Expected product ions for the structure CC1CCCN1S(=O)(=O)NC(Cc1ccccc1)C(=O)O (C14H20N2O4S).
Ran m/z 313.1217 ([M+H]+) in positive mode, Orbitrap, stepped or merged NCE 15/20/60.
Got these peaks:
peak(55.054, 12) = C4H7+
peak(70.065, 2) = C4H8N+
peak(84.080, 11) = C5H10N+
peak(91.054, 2) = C7H7+
peak(93.069, 4) = C7H9+
peak(103.054, 17) = C8H7+
peak(120.080, 100) = C8H10N+
peak(148.042, 6) = C5H10NO2S+
peak(267.116, 22) = C13H19N2O2S+
peak(313.121, 14) = C14H21N2O4S+
